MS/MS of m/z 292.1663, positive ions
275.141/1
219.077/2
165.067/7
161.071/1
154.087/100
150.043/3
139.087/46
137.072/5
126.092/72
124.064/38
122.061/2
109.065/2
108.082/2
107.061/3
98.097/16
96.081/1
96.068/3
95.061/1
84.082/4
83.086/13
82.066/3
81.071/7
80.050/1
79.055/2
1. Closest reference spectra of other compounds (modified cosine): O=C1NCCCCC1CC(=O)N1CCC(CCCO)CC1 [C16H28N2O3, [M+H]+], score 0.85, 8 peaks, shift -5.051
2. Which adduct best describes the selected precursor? [M+H]+
3. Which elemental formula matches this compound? C15H21N3O3
4. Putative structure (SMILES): COc1ccc(NC(=O)CC2CCCCNC2=O)c(C)n1
5. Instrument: Bruker timsTOF Pro 2
6. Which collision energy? 40 eV
7. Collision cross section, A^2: 168.8
